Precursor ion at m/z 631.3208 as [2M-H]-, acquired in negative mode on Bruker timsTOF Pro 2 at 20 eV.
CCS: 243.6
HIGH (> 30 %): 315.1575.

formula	C15H20N6O2
